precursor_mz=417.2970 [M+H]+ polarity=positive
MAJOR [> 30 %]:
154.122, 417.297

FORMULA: C22H36N6O2
FRAGMENTS: 154.122 C9H16NO+
SMILES: NC(=O)C1CCN(c2nnc(C3CCCC3)n2CCC(=O)N2CCCCCC2)CC1
INSTRUMENT: Orbitrap ID-X
COLLISION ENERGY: NCE 20
